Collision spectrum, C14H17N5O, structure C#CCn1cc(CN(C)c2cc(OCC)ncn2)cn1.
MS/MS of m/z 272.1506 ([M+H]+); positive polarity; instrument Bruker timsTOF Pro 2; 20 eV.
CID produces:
s [above 30% of base peak]: 119.0608 / 244.1204 / 272.1512
m [5-30%]: 154.0981 / 166.0984
w [below 5%]: 126.0669 / 163.0984
